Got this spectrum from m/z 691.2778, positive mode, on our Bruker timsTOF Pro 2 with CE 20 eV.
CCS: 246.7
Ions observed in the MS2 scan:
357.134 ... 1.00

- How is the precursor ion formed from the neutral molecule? [2M+Na]+
- Candidate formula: C16H19FN4O3
- Key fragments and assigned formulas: 357.134 C16H19FN4NaO3+
